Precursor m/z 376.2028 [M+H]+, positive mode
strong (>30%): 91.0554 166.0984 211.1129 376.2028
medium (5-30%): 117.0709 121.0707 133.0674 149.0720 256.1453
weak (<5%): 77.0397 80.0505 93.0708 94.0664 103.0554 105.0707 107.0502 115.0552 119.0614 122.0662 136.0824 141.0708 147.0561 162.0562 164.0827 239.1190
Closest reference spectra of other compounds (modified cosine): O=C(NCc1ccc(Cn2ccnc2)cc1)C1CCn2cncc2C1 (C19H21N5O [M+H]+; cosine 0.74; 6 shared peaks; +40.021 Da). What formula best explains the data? C23H25N3O2. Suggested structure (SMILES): CC(NC(=O)C1CC1c1cnn(C)c1)c1cccc(OCc2ccccc2)c1. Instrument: Bruker timsTOF Pro 2. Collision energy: 20/40/60 eV combined. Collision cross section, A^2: 188.6.
